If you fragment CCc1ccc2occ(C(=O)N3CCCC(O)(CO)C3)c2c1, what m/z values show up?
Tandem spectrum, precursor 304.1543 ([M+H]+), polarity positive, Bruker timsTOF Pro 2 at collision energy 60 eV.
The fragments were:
strong (>30%): 91.055 [C7H7+] 115.054 [C9H7+] 130.042 [C9H6O+] 173.060 [C11H9O2+]
medium (5-30%): 102.047 [C8H6+] 117.070 [C9H9+] 158.037 [C10H6O2+]
weak (<5%): 127.055 [C10H7+] 145.065 [C10H9O+]
